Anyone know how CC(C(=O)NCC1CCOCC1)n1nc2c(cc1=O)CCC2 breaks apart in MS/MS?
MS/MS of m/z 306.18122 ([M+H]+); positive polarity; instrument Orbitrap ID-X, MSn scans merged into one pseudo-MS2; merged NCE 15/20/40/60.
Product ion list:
306.18135 32 = C16H24N3O3+, 191.08143 841 = C10H11N2O2+
163.08660 1000 = C9H11N2O+, 137.07097 254 = C7H9N2O+
94.06512 40 = C6H8N+, 92.04946 123 = C6H6N+
91.05421 30, 65.03852 124 = C5H5+
